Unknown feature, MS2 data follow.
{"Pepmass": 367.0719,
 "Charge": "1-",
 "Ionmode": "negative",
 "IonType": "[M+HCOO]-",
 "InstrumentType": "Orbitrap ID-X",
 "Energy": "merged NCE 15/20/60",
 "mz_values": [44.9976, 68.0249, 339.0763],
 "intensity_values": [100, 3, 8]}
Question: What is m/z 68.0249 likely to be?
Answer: C2H2N3-
Question: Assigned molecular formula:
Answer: C13H14N4O4S
Question: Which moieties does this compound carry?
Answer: ester, methoxy, sulfonamide, benzene ring
Question: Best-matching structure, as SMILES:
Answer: COC(=O)c1ccc(S(=O)(=O)N2CC(n3ccnn3)C2)cc1
